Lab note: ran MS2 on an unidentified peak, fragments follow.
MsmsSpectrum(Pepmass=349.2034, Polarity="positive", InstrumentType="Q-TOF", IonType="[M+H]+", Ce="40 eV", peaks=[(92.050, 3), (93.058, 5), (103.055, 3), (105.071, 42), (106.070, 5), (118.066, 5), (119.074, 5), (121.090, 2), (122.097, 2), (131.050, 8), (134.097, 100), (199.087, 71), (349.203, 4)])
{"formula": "C21H24N4O", "smiles": "c1ccccc1CCn1ccc(C(=O)NCC(C)(C)c2ccccn2)n1"}
